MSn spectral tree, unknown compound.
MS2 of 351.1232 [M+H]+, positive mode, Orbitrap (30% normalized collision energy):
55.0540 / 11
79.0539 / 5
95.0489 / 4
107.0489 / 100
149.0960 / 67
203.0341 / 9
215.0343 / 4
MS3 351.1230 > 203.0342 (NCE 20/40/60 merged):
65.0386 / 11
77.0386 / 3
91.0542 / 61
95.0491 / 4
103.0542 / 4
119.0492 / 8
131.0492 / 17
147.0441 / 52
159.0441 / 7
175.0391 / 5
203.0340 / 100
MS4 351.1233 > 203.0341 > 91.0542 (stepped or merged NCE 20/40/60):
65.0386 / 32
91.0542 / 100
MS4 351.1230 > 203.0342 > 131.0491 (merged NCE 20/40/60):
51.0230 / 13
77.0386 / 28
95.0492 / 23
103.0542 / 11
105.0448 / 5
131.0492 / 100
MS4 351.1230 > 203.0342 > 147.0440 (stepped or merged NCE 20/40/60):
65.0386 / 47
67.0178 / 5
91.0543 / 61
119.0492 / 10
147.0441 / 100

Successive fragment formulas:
C21H19O5+ -(C10H12O)-> C11H7O4+ -(C4O4)-> C7H7+
C21H19O5+ -(C10H12O)-> C11H7O4+ -(C2O2)-> C9H7O2+
1. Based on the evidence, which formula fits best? C21H18O5
2. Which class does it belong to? Phenylpropanoids and polyketides > Coumarins and derivatives > Furanocoumarins
3. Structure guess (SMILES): O=c1ccc2c(OCCCCOc3ccccc3)c3ccoc3cc2o1
4. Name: 5-(4-Phenoxybutoxy)psoralen
